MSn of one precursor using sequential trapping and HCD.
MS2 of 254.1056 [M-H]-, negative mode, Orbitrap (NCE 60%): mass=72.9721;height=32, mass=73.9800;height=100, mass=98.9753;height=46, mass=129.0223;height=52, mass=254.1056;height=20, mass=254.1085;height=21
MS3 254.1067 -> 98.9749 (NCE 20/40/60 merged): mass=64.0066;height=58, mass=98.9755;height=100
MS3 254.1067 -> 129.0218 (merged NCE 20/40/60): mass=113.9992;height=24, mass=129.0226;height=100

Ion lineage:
C12H17ClN3O- -(C9H17NO)-> C3ClN2-
C12H17ClN3O- -(C7H11NO)-> C5H6ClN2-
Top-ranked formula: C12H18ClN3O
Which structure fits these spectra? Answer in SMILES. C(C)c1n[nH]c(C(=O)N2CCCCCC2)c1Cl
Name: 1-(4-chloro-3-ethyl-1H-pyrazole-5-carbonyl)azepane
